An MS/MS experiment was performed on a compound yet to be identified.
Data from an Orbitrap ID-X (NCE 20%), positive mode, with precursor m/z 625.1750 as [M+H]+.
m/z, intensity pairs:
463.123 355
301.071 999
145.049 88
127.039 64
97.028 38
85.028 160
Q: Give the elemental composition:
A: C28H32O16
Q: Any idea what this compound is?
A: Complanatuside
Q: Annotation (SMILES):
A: COc1cc(O)c2c(=O)c(OC3OC(CO)C(O)C(O)C3O)c(-c3ccc(OC4OC(CO)C(O)C(O)C4O)cc3)oc2c1
Q: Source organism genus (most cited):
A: Astragalus
